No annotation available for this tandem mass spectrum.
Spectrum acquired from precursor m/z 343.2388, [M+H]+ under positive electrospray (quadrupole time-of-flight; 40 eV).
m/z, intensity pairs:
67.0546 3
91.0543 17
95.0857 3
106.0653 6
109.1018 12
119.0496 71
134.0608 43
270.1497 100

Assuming [M+H]+, what neutral mass results? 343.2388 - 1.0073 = 342.2315 Da.
Mass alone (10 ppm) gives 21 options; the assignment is C21H30N2O2, error +2.3 ppm, RDBE 8.
Assigned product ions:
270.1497 C17H20NO2+, loss of C4H11N
134.0608 C8H8NO+, loss of C13H23NO
119.0496 C8H7O+, loss of C13H24N2O
109.1018 C8H13+, loss of C13H18N2O2
91.0543 C7H7+, loss of C14H24N2O2; benzyl/tropylium
Fragment-to-structure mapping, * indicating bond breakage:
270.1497 *C(=O)c1cccc(CNC(=O)CC2CC3CCC2C3)c1
119.0496 *Cc1cccc(C(*)=O)c1
109.1018 *CC1CC2CCC1C2
91.0543 *Cc1cccc(*)c1
Solution: 3-[(2-{bicyclo[2.2.1]heptan-2-yl}acetamido)methyl]-N-(butan-2-yl)benzamide (C21H30N2O2), SMILES CCC(C)NC(=O)c1cccc(CNC(=O)CC2CC3CCC2C3)c1.
